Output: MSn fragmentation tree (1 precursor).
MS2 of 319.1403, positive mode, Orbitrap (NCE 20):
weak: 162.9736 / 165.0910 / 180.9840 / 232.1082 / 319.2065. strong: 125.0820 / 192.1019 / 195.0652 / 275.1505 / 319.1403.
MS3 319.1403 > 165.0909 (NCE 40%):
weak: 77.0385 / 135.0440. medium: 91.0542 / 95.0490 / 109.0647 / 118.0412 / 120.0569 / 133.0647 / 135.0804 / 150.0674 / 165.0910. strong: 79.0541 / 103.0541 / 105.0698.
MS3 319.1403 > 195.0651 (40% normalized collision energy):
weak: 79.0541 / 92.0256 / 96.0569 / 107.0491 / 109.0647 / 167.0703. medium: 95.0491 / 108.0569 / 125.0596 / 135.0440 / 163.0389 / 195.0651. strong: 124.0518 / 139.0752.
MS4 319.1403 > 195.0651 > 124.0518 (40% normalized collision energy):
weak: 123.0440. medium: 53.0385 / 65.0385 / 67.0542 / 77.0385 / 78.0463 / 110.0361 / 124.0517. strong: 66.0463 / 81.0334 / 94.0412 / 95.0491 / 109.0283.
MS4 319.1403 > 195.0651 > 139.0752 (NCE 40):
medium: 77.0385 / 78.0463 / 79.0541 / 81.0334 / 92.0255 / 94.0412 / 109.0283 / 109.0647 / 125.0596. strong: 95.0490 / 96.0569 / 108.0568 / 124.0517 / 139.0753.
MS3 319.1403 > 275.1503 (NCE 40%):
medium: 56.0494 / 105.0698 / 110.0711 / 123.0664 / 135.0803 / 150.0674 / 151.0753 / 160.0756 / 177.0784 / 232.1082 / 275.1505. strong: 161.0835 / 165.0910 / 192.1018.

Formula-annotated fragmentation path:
C15H19N4O4+ -(C5H8N4)-> C10H11O4+ -(C3H3O2)-> C7H8O2+
C15H19N4O4+ -(C5H8N4)-> C10H11O4+ -(C2O2)-> C8H11O2+
C15H19N4O4+ -(CO2)-> C14H19N4O2+
Question: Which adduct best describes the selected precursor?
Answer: [M+H]+
Question: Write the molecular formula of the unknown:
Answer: C15H18N4O4
Question: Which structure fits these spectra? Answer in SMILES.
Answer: COc1cc(OC)cc(C(C(=O)O)N2CCn3ncnc3C2)c1
